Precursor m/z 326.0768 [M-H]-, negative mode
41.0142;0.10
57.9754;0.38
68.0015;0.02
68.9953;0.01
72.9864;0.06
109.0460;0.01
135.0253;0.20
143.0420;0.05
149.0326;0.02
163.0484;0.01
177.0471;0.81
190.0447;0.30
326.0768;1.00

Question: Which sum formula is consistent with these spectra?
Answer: C17H14FN3OS
Question: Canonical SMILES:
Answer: Cc1ccccc1-c1nnc(NC(=O)Cc2ccc(F)cc2)s1
Question: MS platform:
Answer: Orbitrap ID-X
Question: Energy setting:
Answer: stepped or merged NCE 20/45/60
